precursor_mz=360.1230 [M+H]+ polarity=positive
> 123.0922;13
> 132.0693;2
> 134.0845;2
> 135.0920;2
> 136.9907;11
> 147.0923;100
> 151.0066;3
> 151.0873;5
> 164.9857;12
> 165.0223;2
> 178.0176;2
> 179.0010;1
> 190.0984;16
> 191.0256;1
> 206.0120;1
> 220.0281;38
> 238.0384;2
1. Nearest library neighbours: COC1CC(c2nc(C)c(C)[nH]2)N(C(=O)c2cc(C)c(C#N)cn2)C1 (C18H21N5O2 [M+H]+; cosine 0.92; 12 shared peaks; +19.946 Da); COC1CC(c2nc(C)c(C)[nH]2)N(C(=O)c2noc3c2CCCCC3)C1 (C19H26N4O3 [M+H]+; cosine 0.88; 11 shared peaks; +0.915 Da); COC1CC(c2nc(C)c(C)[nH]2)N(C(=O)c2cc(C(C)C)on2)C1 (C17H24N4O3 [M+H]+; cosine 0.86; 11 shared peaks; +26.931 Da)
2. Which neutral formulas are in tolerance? C17H18ClN5O2 (+2.3 ppm), C15H14F5N5 (-3.4 ppm), C14H19ClF5N3 (-8.5 ppm), C10H23FN5O4PS (-9.8 ppm), C23H15F2NO (+9.9 ppm); 89 CHNOPSFCl formulas within 10 ppm
3. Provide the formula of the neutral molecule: C17H18ClN5O2
4. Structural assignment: c1(C)[nH]c(C2CC(OC)CN2C(=O)c2ncc(C#N)cc2Cl)nc1C
5. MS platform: Bruker timsTOF Pro 2
6. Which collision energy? 40 eV
7. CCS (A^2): 187.7
